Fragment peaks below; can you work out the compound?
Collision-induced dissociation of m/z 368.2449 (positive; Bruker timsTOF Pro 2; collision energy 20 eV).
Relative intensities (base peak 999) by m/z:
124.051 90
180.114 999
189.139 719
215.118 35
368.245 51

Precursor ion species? [M+H]+
Candidate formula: C21H29N5O
Candidate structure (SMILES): CCC(C)n1ncc(NC(=O)N2CCCN3c4ccccc4CC3C2)c1C
Molecule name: N-[1-(butan-2-yl)-5-methyl-1H-pyrazol-4-yl]-1H,2H,3H,4H,5H,11H,11aH-[1,4]diazepino[1,2-a]indole-2-carboxamide
